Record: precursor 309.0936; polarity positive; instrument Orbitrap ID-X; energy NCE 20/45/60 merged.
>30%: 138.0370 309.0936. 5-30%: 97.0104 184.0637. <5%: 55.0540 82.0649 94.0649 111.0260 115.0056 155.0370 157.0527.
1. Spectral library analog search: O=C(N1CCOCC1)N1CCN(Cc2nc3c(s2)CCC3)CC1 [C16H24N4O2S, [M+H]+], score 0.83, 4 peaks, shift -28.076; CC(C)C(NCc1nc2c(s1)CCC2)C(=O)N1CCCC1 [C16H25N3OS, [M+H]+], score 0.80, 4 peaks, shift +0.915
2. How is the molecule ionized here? [M+H]+
3. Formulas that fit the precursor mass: C14H17ClN4S (+0.3 ppm), C7H16F3N4O4P (+0.6 ppm), C13H19Cl2FN2O (+1.5 ppm), C11H15ClF2N4O2 (+3.8 ppm); 27 CHNOPSFCl formulas within 5 ppm
4. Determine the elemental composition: C14H17ClN4S
5. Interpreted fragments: 184.0637 C8H11ClN3+, 155.0370 C7H8ClN2+, 138.0370 C7H8NS+, 115.0056 C4H4ClN2+, 82.0649 C5H8N+
6. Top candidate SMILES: Clc1cnn(CC2CN(Cc3nc4c(s3)CCC4)C2)c1
